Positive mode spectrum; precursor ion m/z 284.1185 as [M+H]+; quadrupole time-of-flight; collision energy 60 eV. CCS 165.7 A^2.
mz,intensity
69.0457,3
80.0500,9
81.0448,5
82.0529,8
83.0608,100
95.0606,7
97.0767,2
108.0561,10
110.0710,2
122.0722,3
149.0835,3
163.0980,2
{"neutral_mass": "283.1103", "precursor_ion": "C11H18N5O2S+", "fragments": "122.0722 C6H8N3+, 83.0608 C4H7N2+, 82.0529 C4H6N2+, 81.0448 C4H5N2+, 69.0457 C3H5N2+", "formula": "C11H17N5O2S", "rdbe": "6", "groups": "sulfonamide; imidazole; pyrazole", "smiles": "CC(C)c1nn(C)cc1NS(=O)(=O)c1cn(C)cn1"}
